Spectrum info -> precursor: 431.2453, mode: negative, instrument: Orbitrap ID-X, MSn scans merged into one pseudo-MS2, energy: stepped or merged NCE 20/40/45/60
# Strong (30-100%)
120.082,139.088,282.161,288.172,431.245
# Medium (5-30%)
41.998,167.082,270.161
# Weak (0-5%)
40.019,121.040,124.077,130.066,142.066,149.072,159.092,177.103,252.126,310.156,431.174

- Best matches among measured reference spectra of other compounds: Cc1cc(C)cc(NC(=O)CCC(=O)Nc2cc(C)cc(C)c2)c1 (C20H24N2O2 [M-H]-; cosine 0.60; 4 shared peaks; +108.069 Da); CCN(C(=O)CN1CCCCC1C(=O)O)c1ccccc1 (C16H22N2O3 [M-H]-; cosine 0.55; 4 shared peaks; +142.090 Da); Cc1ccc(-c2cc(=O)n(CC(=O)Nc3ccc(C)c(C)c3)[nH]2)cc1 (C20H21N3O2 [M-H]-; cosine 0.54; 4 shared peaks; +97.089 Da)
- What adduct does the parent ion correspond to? [M-H]-
- Possible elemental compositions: C26H32N4O2 (+0.1 ppm), C16H30F2N10O2 (+1.0 ppm), C16H38F2N6OS2 (+2.1 ppm), C18H36F4N4OS (-4.7 ppm); 44 CHNOPSFCl formulas within 5 ppm
- Based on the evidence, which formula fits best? C26H32N4O2
- Exercise: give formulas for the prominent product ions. 288.172 C16H22N3O2-, 282.161 C17H20N3O-, 270.161 C16H20N3O-, 177.103 C10H13N2O-, 167.082 C8H11N2O2-, 139.088 C7H11N2O-, 120.082 C8H10N-, 41.998 CNO-
- Which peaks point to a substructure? 41.998 = cyanate
- Which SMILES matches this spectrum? Cc1cc(C)cc(NC(=O)CN2CCC(C(=O)NCCc3c[nH]c4ccccc34)CC2)c1
